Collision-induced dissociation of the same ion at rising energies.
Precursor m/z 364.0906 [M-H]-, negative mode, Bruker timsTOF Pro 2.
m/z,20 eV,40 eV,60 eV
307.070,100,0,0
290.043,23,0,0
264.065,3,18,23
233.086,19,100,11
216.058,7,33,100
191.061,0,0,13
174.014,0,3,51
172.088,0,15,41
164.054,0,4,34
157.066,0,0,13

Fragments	307.070 C13H15N4OS2-; 290.043 C13H12N3OS2-; 264.065 C12H14N3S2-; 174.014 C8H4N3S-
Formula	C15H19N5O2S2
Smiles	CNC(=O)NC(=O)CSc1nc(N)c2c3c(sc2n1)CC(C)CC3
